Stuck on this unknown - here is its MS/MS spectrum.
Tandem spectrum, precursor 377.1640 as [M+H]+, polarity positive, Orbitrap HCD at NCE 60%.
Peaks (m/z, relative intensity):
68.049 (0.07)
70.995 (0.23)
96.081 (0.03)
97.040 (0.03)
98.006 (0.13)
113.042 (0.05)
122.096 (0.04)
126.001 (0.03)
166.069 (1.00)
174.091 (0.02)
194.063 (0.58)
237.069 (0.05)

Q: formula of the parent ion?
C18H25N4O3S+
Determine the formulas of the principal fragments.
237.069 C11H13N2O2S+; 194.063 C10H12NOS+; 166.069 C9H12NS+; 126.001 C5H4NOS+; 98.006 C4H4NS+; 68.049 C4H6N+
Name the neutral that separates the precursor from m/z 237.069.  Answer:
C7H12N2O
Formula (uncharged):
C18H24N4O3S
Which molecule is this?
(3R,5R)-1-(2-cyclopentyl-4-methyl-1,3-thiazole-5-carbonyl)-5-(5-ethyl-1,3,4-oxadiazol-2-yl)pyrrolidin-3-ol
Resolved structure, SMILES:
N1(C(=O)c2sc(C3CCCC3)nc2C)CC(O)CC1c1nnc(CC)o1
